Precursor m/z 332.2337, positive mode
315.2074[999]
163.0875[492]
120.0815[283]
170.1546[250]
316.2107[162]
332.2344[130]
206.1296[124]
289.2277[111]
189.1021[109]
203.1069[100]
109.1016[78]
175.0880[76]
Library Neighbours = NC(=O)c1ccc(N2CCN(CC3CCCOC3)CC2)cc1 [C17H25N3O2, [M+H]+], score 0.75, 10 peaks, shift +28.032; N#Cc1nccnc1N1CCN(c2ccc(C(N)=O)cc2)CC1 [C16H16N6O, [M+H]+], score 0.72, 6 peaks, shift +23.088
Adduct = [M+H]+
Neutral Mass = 331.2260
Candidate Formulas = C19H29N3O2 (+1.3 ppm), C14H29F4N3O (+5.3 ppm), C12H26FN9O (+6.0 ppm); 13 CHNOPSFCl formulas within 10 ppm
Formula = C19H29N3O2
Rdbe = 7
Smiles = NC(=O)c1ccc(N2CCN(CCCC3CCOCC3)CC2)cc1
Instrument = Bruker timsTOF Pro 2
Collision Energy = 40 eV
Ccs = 195.5
